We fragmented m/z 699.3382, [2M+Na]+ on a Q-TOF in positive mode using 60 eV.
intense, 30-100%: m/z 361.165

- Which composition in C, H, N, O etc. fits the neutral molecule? C19H22N4O2
- MS2 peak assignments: 361.165 C19H22N4NaO2+
- Substructure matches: amide; benzene ring; indole; piperidine
- SMILES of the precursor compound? Cc1nc(C2CCCN(C(=O)Cc3c[nH]c4cccc(C)c34)C2)no1
